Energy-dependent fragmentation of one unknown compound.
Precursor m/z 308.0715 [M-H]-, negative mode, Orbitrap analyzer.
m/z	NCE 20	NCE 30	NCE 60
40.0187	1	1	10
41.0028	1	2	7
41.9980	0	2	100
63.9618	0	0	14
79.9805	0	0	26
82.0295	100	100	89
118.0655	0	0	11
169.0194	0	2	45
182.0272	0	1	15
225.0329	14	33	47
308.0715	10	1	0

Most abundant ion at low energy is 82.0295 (C4H4NO-); at high energy it is 41.9980 (CNO-).
What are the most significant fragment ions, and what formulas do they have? 225.0329 C9H9N2O3S-; 182.0272 C8H8NO2S-; 169.0194 C7H7NO2S-; 118.0655 C8H8N-; 82.0295 C4H4NO-; 79.9805 H2NO2S-; 63.9618 O2S-; 41.9980 CNO-. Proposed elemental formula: C13H15N3O4S. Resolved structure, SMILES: Cc1cc(C(=O)NCCc2ccc(S(N)(=O)=O)cc2)no1.
